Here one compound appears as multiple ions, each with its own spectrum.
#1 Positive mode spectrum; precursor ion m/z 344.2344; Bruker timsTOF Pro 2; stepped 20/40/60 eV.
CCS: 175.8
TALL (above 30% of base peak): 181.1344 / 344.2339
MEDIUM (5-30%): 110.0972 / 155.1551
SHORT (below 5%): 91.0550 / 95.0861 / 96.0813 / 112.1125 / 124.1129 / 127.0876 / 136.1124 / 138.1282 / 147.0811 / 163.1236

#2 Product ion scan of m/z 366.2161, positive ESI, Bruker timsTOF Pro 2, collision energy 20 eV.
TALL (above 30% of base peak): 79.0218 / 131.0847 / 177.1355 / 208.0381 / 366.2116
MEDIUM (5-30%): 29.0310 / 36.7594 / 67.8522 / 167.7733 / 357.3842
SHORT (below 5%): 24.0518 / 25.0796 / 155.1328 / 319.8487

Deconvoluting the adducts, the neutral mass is 343.2271 from 344.2344 as [M+H]+, 343.2269 from 366.2161 as [M+Na]+.
Question: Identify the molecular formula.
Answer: C20H29N3O2
Question: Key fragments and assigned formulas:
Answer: from the [M+H]+ precursor, 181.1344 C10H17N2O+; 155.1551 C9H19N2+; 147.0811 C10H11O+; 124.1129 C8H14N+; 110.0972 C7H12N+
Question: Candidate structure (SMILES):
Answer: CN1CCC2C(CCCN2C(=O)NCC2CCOc3ccccc32)C1
